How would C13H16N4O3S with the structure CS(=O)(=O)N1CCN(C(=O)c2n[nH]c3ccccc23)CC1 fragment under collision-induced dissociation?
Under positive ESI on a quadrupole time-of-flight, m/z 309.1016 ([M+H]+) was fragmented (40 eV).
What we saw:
strong (>30%): 145.040
medium (5-30%): 90.035 117.045
weak (<5%): 165.070
CCS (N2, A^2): 166.2
